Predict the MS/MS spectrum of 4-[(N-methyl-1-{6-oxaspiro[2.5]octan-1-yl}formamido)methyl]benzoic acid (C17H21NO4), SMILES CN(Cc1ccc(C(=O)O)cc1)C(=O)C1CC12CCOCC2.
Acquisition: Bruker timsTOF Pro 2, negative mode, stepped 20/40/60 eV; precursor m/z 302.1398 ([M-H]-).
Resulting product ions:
81.0706 5 C6H9-
93.0709 9 C7H9-
122.0607 4 C7H8NO-
138.0919 14 C8H12NO-
168.1024 37 C9H14NO2-
243.1271 3 C15H17NO2-
258.1497 96 C16H20NO2-
302.1391 100 C17H20NO4-
Ion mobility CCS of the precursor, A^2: 197.2
